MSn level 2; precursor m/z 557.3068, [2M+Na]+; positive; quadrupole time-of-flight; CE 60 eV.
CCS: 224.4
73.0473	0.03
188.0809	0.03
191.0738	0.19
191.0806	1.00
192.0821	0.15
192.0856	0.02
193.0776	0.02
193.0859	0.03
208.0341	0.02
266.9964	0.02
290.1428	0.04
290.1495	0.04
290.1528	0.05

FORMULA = C13H21N3O3
SMILES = CCCN(CC(=O)O)C(=O)C(C)n1nc(C)cc1C
